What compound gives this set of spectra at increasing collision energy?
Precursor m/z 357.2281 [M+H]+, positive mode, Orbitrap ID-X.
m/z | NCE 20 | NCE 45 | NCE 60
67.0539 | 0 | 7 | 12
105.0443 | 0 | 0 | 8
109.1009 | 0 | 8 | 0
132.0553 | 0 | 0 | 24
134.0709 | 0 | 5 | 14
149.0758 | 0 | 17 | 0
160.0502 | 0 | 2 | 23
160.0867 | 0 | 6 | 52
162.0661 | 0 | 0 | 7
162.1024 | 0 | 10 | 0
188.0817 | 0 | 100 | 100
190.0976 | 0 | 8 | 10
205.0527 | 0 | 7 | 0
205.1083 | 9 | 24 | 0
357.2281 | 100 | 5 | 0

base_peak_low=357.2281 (C20H29N4O2+); base_peak_high=188.0817 (C10H10N3O+)
Predicted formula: C20H28N4O2
Structure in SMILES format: CCn1ncc2cc(C(=O)NC3CCC4(CCOCC4)CC3)c(C)nc21
